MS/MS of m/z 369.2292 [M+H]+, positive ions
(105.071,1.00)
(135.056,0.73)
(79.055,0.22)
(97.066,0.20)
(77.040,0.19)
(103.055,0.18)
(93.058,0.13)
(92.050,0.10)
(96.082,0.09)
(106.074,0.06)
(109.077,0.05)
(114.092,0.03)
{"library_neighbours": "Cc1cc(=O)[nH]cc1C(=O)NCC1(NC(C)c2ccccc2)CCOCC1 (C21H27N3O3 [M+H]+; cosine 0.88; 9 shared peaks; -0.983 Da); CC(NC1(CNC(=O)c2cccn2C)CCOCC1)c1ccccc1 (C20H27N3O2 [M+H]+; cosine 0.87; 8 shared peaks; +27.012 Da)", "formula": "C21H28N4O2", "precursor_ion": "C21H29N4O2+", "rdbe": "10", "smiles": "CC(NC1(CNC(=O)NCc2cccnc2)CCOCC1)c1ccccc1", "instrument": "Bruker timsTOF Pro 2", "collision_energy": "60 eV", "ccs": "190.1"}
